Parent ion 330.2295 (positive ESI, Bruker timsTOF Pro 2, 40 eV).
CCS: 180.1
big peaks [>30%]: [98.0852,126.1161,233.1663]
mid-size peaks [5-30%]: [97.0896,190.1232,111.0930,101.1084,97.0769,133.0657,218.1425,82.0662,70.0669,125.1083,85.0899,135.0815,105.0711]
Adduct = [M+H]+
Neutral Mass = 329.2216
Precursor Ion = C18H28N5O+
Fragments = 233.1663 C14H21N2O+, 190.1232 C12H16NO+, 126.1161 C7H14N2+, 98.0852 C5H10N2+, 97.0896 C6H11N+
Formula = C18H27N5O
Rdbe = 8
Groups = tertiary amine, benzene ring, piperazine
Smiles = Cc1ccccc1OCCN1CCN(Cc2nnc(C)n2C)CC1
